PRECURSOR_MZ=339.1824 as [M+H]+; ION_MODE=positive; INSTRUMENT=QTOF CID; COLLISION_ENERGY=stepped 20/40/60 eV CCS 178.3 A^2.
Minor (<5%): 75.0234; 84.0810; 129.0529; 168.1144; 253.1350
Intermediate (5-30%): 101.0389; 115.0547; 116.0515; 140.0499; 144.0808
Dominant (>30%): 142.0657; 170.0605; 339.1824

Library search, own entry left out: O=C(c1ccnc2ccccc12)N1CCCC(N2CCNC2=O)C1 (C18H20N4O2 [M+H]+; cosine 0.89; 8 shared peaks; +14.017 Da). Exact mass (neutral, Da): 338.1743. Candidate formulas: C16H31FO2S2 (+0.5 ppm), C19H22N4O2 (+2.5 ppm), C16H26N4O2S (-7.5 ppm), C17H21F3N4 (+9.7 ppm); 38 CHNOPSFCl formulas within 10 ppm. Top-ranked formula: C19H22N4O2. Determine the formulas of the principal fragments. 253.1350 C16H17N2O+, 170.0605 C11H8NO+, 144.0808 C10H10N+, 142.0657 C10H8N+, 140.0499 C10H6N+. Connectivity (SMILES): Cc1cc(C(=O)N2CCCC(N3CCNC3=O)C2)c2ccccc2n1. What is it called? 1-[1-(2-methylquinoline-4-carbonyl)piperidin-3-yl]imidazolidin-2-one.
